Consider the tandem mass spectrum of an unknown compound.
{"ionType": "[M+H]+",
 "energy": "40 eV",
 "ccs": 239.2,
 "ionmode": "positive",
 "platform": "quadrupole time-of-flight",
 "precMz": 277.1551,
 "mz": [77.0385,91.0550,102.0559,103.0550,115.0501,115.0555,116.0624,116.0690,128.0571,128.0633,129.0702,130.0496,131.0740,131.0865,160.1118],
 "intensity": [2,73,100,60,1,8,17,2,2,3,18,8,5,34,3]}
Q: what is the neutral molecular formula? C15H20N2O3. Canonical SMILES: c1ccccc1C1(CNC(=O)CN(C)C(=O)OC)CC1.
